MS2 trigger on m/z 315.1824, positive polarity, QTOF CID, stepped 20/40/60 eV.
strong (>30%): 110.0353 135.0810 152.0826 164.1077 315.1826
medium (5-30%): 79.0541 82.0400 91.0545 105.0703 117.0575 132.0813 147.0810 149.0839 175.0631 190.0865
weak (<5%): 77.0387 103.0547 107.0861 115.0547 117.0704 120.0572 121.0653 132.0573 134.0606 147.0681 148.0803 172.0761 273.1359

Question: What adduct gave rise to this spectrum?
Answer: [M+H]+
Question: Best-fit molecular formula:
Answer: C17H22N4O2
Question: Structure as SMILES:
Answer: COc1cccc2c1CCN(C(=O)Nc1ccn(C(C)C)n1)C2
